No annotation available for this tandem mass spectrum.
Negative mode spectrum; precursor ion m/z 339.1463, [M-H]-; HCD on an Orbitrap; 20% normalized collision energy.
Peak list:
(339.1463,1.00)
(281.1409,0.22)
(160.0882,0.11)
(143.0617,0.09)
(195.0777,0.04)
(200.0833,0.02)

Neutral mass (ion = [M-H]-): 339.1463 + 1.0073 = 340.1536 Da.
Searched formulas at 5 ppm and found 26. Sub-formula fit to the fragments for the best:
C18H20N4O3 +0.1 ppm, 100%
C13H21ClN8O +2.6 ppm, 100%
C15H21FN4O4 -3.3 ppm, 100%
Result: C18H20N4O3 (+0.1 ppm, RDBE 11). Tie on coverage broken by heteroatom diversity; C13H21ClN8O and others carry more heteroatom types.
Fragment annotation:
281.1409 C16H17N4O-, loss of C2H2O2
195.0777 C9H11N2O3-, loss of C9H8N2
160.0882 C9H10N3-, loss of C9H9NO3
143.0617 C9H7N2-, loss of C9H12N2O3
Cleavage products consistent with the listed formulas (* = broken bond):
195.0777 *NC(=O)Cn1cc(OC)c(=O)cc1C
160.0882 *NCCc1nc2ccccc2[nH]1
143.0617 *CCc1nc2ccccc2[nH]1
Assigned: EiM08-43218 / C18H20N4O3 / c1(C)cc(=O)c(OC)cn1CC(=O)NCCc1nc2ccccc2[nH]1
